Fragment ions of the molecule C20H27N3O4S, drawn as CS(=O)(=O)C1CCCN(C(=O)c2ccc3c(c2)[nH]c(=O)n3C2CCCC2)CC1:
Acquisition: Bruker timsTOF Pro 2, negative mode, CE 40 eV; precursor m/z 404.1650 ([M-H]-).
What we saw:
200.095/3%
256.108/22% <C14H14N3O2->
324.171/99% <C19H22N3O2->
335.096/2% <C15H17N3O4S->
335.102/3%
336.093/7%
336.102/23% <C15H18N3O4S->
404.165/100% <C20H26N3O4S->
